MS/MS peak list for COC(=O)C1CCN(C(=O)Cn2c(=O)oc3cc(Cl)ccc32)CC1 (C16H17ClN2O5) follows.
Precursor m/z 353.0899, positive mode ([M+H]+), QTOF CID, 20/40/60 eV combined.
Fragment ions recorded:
|peak_mz|intensity|label|
|:-:|:-:|:-:|
|353.0904|39|C16H18ClN2O5+|
|293.0694|57|C14H14ClN2O3+|
|182.0005|100|C8H5ClNO2+|
|138.0106|26|C7H5ClN+|
|110.9997|49||
|102.0338|19|C7H4N+|
